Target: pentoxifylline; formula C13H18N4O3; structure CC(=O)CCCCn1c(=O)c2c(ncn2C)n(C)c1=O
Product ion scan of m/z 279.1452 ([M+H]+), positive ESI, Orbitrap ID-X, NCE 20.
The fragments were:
>30%: 99.0804 [C6H11O+]; 181.0720 [C7H9N4O2+]; 279.1451 [C13H19N4O3+]. 5-30%: 43.0179 [C2H3O+]; 138.0662. <5%: 112.0868; 156.0766.
